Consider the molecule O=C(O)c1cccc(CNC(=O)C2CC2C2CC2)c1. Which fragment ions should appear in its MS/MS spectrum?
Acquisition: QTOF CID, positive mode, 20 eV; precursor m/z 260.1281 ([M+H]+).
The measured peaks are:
s, above 30% of base peak	135.045 [C8H7O2+]; 242.118 [C15H16NO2+]; 260.128 [C15H18NO3+]
m, 5-30%	81.070 [C6H9+]; 109.065 [C7H9O+]; 119.050 [C8H7O+]; 134.060 [C8H8NO+]
w, below 5%	133.066; 185.096 [C13H13O+]; 214.122 [C14H16NO+]
CCS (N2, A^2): 161.6
